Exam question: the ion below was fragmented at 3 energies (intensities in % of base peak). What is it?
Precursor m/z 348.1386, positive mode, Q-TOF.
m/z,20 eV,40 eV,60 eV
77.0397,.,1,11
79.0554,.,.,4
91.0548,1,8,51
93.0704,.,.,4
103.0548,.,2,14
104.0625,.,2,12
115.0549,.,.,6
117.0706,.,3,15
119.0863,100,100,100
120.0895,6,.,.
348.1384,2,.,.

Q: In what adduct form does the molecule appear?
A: [M+H]+
Q: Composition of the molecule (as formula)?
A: C17H21N3O3S
Q: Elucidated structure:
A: Cc1cccc(C)c1CN(C)C(=O)Nc1cc(S(C)(=O)=O)ccn1
